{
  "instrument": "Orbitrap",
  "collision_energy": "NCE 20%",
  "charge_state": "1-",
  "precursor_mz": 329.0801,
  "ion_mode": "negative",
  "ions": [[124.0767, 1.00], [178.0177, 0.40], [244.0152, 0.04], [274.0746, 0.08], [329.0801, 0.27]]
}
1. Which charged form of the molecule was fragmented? [M-H]-
2. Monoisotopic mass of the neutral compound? 330.0884
3. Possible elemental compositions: C14H16F6S (-1.0 ppm), C11H15ClF4N4O (+1.0 ppm), C10H15F4N4O2P (+1.5 ppm), C9H12ClFN10O (+1.7 ppm), C16H15ClN4O2 (-3.0 ppm); 41 CHNOPSFCl formulas within 5 ppm
4. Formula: C16H15ClN4O2
5. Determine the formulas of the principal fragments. 274.0746 C14H13ClN3O-; 178.0177 C8H5ClN3-; 124.0767 C7H10NO-
6. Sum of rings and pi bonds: 11
7. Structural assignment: CC(C)(C)c1cc(C(=O)C(C#N)=NNc2cccc(Cl)c2)no1
8. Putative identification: ESI-09
